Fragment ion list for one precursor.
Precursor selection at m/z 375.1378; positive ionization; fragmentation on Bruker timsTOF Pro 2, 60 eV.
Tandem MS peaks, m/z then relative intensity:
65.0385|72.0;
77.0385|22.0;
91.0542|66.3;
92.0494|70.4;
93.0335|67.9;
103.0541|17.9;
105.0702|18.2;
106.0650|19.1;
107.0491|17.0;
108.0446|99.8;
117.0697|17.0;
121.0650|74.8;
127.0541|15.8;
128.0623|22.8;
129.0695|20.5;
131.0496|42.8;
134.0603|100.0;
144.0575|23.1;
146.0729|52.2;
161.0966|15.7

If [M+H]+ is correct, the neutral compound is 375.1378 - 1.0073 = 374.1305 Da.
Taking C19H22N2O4S from the 114 candidates at 10 ppm (+1.3 ppm error, RDBE 10).
With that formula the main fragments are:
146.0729 C10H10O+, loss of C9H13N2O3S
134.0603 C8H8NO+, loss of C11H15NO3S
121.0650 C8H9O+, loss of C11H14N2O3S
93.0335 C6H5O+, loss of C13H18N2O3S
92.0494 C6H6N+, loss of C13H17NO4S
91.0542 C7H7+, loss of C12H16N2O4S; benzyl/tropylium
65.0385 C5H5+, loss of C14H18N2O4S
Structural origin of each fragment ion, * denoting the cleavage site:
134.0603 *c1ccc(NC(C)=O)cc1
121.0650 *C(*)c1ccc(OC)cc1
93.0335 *Oc1ccc(*)cc1
92.0494 *Nc1ccc(*)cc1
Matched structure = N-(4-{[3-(4-methoxyphenyl)pyrrolidin-1-yl]sulfonyl}phenyl)acetamide, C19H22N2O4S, c1cc(S(=O)(=O)N2CCC(c3ccc(OC)cc3)C2)ccc1NC(C)=O
